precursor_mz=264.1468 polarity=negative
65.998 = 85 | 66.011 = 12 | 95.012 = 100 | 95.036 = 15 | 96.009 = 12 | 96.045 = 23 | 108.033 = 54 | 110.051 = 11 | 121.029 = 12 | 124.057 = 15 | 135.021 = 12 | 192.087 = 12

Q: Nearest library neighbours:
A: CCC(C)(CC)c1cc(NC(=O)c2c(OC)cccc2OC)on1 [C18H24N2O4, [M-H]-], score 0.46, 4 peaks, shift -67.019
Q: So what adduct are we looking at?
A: [M-H]-
Q: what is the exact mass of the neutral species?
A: 265.1539
Q: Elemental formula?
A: C12H19N5O2
Q: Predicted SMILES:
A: CC(C)CN1CCN(C(=O)c2c[nH]nn2)C(C)C1=O
Q: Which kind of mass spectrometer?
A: Bruker timsTOF Pro 2
Q: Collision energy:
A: 60 eV
Q: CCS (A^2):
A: 167.4
